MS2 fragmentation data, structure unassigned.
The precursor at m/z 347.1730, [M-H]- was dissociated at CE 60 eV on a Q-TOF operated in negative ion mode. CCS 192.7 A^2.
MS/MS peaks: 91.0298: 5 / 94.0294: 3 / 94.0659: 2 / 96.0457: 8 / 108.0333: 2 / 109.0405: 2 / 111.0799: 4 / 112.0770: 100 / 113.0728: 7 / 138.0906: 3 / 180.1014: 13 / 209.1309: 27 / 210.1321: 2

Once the [M-H]- adduct is accounted for, M = 347.1730 + 1.0073 = 348.1803 Da.
Taking C17H24N4O4 from the 38 candidates at 10 ppm (+1.5 ppm error, RDBE 8).
How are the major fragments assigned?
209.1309 C11H17N2O2-, loss of C6H6N2O2
180.1014 C10H14NO2-, loss of C7H9N3O2
138.0906 C8H12NO-, loss of C9H11N3O3
113.0728 C5H9N2O-, loss of C12H14N2O3
112.0770 C6H10NO-, loss of C11H13N3O3
111.0799 C7H11O-, loss of C10H12N4O3
96.0457 C5H6NO-, loss of C12H17N3O3
91.0298 C5H3N2-, loss of C12H20N2O4
Suggested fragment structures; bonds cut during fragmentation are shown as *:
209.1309 *N1CCC(NC(=O)C2CCCC2)C(O)C1
138.0906 *CC(*)NC(=O)C1CCCC1
113.0728 *NC1CCN(*)CC1O
112.0770 *NC(=O)C1CCCC1
So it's NC(=O)c1cc(C(=O)N2CCC(NC(=O)C3CCCC3)C(O)C2)c[nH]1, which fits C17H24N4O4.
